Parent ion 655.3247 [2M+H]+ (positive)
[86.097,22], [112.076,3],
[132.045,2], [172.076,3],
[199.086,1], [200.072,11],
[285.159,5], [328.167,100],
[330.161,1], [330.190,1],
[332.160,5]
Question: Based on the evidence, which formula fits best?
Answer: C18H21N3O3
Question: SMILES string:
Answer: CC1CCN(C(=O)NCc2cccc(NC(=O)c3ccco3)c2)C1
Question: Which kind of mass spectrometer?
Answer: Bruker timsTOF Pro 2
Question: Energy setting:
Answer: 20/40/60 eV combined
Question: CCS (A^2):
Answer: 240.8
